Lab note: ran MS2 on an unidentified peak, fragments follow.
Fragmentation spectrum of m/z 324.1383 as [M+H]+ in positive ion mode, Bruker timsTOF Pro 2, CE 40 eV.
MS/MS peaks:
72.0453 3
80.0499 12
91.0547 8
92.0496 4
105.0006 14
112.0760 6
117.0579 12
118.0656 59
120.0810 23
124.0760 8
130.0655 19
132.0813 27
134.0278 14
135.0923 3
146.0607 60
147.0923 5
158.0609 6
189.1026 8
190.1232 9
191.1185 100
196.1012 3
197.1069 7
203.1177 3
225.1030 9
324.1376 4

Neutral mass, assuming [M+H]+: 324.1383 - 1.0073 = 323.1310 Da.
Of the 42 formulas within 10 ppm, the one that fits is C15H21N3O3S (+2.0 ppm, RDBE 7).
Top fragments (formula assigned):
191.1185 C11H15N2O+, loss of C4H7NO2S
146.0607 C9H8NO+, loss of C6H14N2O2S
132.0813 C9H10N+, loss of C6H12N2O3S
120.0810 C8H10N+, loss of C7H12N2O3S
118.0656 C8H8N+, loss of C7H14N2O3S
Cleavage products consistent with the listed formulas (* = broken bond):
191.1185 *C1CC(=O)N(CC)C1c1cccnc1
Structure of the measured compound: N-{[(2R,3S)-1-ethyl-5-oxo-2-(pyridin-3-yl)pyrrolidin-3-yl]methyl}cyclopropanesulfonamide, C15H21N3O3S, CCN1C(=O)CC(CNS(=O)(=O)C2CC2)C1c1cccnc1.
